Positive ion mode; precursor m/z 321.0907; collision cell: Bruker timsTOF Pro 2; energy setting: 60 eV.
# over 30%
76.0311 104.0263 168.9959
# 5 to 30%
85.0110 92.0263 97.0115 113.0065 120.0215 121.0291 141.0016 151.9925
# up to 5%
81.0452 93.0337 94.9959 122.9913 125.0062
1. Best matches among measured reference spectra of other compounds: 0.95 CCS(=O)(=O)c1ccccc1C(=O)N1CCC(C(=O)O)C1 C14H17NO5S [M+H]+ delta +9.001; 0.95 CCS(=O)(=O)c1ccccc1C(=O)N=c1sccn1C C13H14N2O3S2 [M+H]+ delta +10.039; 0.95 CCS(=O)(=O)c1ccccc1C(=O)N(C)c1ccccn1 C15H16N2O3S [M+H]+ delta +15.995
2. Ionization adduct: [M+H]+
3. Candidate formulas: C15H16N2O4S (+1.1 ppm), C13H18FO6P (+2.9 ppm), C18H15F3S (-3.9 ppm), C9H21ClN2O6S (+7.9 ppm); 78 CHNOPSFCl formulas within 10 ppm
4. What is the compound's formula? C15H16N2O4S
5. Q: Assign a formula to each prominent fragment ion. 168.9959 C7H5O3S+; 104.0263 C7H4O+; 76.0311 C6H4+
6. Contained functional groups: amide; sulfone; benzene ring; pyridine
7. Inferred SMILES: CC(C)S(=O)(=O)c1ccccc1C(=O)Nc1cccnc1O
